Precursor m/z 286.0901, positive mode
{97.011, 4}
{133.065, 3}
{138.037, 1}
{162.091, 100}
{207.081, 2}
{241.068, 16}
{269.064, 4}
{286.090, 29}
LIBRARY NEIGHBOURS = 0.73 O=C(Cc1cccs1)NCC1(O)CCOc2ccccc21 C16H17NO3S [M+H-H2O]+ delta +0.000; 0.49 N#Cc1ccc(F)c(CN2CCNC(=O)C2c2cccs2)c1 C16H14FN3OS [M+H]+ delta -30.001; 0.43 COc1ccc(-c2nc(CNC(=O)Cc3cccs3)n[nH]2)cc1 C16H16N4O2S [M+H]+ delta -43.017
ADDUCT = [M+H-H2O]+
NEUTRAL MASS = 303.0929
FORMULA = C16H17NO3S
FRAGMENTS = 269.064 C16H13O2S+; 241.068 C15H13OS+; 162.091 C10H12NO+
SMILES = O=C(Cc1ccsc1)NCC(O)c1ccc2c(c1)CCO2
INSTRUMENT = Orbitrap ID-X
COLLISION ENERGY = 15% (normalized)
